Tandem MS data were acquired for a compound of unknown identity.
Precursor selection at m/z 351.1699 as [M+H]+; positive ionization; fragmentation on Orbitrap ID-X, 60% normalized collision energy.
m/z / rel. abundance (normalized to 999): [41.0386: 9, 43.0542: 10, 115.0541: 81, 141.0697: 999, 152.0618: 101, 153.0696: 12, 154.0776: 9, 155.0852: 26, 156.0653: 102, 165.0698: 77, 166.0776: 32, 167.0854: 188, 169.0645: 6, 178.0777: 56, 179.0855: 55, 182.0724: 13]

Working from [M+H]+: M = 351.1699 - 1.0073 = 350.1626 Da.
Got 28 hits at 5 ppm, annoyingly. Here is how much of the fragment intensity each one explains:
C19H24F2N2S -0.6 ppm, 99%
C21H22N2O3 -1.2 ppm, 100%
C15H23N6O2P +1.8 ppm, 94%
m/z 182.0724 unexplained by C19H24F2N2S; explained by C21H22N2O3 as C13H10O+.
Note: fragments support C21H22N2O3 best. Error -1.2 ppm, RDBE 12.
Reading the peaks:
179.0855 C14H11+, loss of C7H12N2O3
178.0777 C14H10+, loss of C7H13N2O3
167.0854 C13H11+, loss of C8H12N2O3
166.0776 C13H10+, loss of C8H13N2O3
165.0698 C13H9+, loss of C8H14N2O3
152.0618 C12H8+, loss of C9H15N2O3
141.0697 C11H9+, loss of C10H14N2O3
We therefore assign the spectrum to CC(C)c1cc(C(=O)N2CC(OCc3cccc4ccccc34)C2)no1, a compound of formula C21H22N2O3.
